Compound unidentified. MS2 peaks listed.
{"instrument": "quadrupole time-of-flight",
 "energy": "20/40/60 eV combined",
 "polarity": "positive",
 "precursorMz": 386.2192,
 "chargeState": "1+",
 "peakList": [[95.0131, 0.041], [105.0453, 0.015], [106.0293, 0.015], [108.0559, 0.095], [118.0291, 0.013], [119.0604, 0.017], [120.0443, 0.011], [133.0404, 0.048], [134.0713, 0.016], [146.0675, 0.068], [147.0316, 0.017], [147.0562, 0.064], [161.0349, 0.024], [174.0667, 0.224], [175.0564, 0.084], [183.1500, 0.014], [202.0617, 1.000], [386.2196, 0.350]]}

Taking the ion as [M+H]+, the neutral mass is 386.2192 - 1.0073 = 385.2119 Da.
Candidates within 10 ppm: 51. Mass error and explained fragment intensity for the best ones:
C12H29ClFN9O2 +0.6 ppm, 83%
C11H29FN9O3P +1.1 ppm, 82%
C20H27N5O3 +1.4 ppm, 95%
C17H28FN5O4 -1.6 ppm, 81%
C15H28ClN9O +3.6 ppm, 83%
Taking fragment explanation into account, C20H27N5O3 ranks highest (+1.4 ppm; RDBE 10).
Major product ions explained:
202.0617 C10H8N3O2+, loss of C10H20N2O
174.0667 C9H8N3O+, loss of C11H20N2O2
147.0562 C8H7N2O+, loss of C12H21N3O2
133.0404 C7H5N2O+, loss of C13H23N3O2
Fragment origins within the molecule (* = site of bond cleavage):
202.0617 *C(=O)c1ccc(=O)n(-c2cnn(C)c2)c1
174.0667 *c1ccc(=O)n(-c2cnn(C)c2)c1
The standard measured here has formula C20H27N5O3 and structure C1COCCC1N1CCN(C(=O)c2ccc(=O)n(-c3cnn(C)c3)c2)C(C)C1.
